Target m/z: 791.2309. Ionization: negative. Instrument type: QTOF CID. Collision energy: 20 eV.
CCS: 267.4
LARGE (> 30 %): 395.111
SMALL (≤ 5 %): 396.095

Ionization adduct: [2M-H]-
Elemental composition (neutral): C21H15F3N4O
